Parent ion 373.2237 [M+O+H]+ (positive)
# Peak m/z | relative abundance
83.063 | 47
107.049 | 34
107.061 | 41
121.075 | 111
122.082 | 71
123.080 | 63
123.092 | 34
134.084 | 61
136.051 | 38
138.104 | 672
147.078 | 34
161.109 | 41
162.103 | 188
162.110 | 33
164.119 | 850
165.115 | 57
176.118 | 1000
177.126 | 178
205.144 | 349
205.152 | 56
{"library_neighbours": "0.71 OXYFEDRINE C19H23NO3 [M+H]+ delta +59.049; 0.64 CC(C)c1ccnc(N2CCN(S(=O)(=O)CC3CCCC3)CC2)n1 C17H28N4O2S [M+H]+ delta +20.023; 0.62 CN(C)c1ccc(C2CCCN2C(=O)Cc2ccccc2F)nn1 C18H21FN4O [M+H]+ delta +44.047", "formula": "C20H28N4O2", "groups": "methoxy; tertiary amine; benzene ring; pyrrolidine; pyrimidine", "name": "N-{1-[(3,5-dimethoxyphenyl)methyl]pyrrolidin-3-yl}-6-ethyl-2-methylpyrimidin-4-amine", "smiles": "CCc1cc(NC2CCN(Cc3cc(OC)cc(OC)c3)C2)nc(C)n1", "instrument": "Bruker timsTOF Pro 2", "collision_energy": "60 eV", "ccs": "200.6"}
